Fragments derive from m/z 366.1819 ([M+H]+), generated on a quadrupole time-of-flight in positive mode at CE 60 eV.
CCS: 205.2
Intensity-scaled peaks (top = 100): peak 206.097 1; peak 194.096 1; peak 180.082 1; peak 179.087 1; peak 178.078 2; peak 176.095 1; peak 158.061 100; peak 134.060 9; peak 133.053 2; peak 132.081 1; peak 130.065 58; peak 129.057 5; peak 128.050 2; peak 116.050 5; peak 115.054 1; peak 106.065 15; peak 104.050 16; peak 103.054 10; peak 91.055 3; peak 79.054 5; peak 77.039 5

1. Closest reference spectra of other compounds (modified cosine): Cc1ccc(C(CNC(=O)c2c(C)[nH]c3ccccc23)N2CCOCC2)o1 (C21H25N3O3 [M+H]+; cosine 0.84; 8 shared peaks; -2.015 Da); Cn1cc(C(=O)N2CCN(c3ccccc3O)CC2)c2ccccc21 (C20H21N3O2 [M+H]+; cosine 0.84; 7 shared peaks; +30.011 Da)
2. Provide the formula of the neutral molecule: C21H23N3O3
3. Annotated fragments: 158.061 C10H8NO+, 130.065 C9H8N+, 106.065 C7H8N+, 104.050 C7H6N+, 103.054 C8H7+
4. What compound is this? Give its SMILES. NC1CCc2cc(C(=O)N3CCOC(c4ccccc4)C3)ccc2NC1=O
